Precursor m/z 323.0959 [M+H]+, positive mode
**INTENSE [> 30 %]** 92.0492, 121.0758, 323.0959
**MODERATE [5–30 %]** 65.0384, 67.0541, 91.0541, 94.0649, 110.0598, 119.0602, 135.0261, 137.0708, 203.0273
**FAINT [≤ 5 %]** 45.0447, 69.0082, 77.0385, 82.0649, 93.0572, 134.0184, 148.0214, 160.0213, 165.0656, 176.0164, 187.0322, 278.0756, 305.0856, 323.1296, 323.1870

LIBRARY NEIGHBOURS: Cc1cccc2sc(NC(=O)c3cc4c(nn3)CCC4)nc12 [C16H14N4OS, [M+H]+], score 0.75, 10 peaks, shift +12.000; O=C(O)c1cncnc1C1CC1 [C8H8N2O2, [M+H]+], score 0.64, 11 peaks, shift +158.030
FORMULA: C17H14N4OS
NAME: 6-Cyclopropyl-N-(4-phenyl-1,3-thiazol-2-yl)pyrimidine-4-carboxamide
SMILES: O=C(Nc1nc(-c2ccccc2)cs1)c1cc(C2CC2)ncn1
INSTRUMENT: Orbitrap ID-X, MSn scans merged into one pseudo-MS2
COLLISION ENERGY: merged NCE 20/40/45/60
